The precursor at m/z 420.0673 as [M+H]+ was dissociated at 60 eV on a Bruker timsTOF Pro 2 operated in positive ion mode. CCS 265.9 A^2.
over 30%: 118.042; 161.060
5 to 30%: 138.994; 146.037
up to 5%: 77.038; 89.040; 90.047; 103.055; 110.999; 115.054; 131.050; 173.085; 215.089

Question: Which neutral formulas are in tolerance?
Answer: C11H20ClFN5O5PS (+1.2 ppm), C20H18ClNO5S (+1.4 ppm), C10H18F5N3O5S2 (-1.9 ppm), C16H16F2NO8P (+4.4 ppm), C24H10ClN5O (+6.3 ppm); 259 CHNOPSFCl formulas within 10 ppm
Question: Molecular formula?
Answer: C20H18ClNO5S
Question: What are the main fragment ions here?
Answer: 161.060 C10H9O2+; 131.050 C9H7O+; 90.047 C7H6+
Question: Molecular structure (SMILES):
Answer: COc1cccc2cc(CNC(=O)C3(S(=O)(=O)c4ccc(Cl)cc4)CC3)oc12
